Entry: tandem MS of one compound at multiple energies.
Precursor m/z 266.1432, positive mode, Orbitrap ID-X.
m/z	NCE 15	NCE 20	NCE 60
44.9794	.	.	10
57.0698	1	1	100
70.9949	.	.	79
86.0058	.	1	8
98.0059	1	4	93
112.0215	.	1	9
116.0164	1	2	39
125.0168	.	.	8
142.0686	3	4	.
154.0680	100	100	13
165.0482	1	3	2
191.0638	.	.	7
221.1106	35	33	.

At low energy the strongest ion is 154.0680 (C8H12NS+), but at high energy 57.0698 (C4H9+) outgrows it.
- Identify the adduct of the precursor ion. [M+H]+
- Assign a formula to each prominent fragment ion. 154.0680 C8H12NS+, 98.0059 C4H4NS+, 57.0698 C4H9+
- Deduce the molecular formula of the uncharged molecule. C12H19N5S
- So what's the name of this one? 1-{1-[(2-tert-butyl-1,3-thiazol-4-yl)methyl]-1H-1,2,3-triazol-4-yl}ethan-1-amine
- What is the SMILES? CC(N)c1cn(Cc2csc(C(C)(C)C)n2)nn1
